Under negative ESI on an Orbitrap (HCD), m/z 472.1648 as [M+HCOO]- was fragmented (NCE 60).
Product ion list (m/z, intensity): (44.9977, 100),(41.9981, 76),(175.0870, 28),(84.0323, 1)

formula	C23H26ClN3O3
smiles	O=C1NCCN(C(=O)NCC2(c3cccc(Cl)c3)CCOCC2)C1c1ccccc1
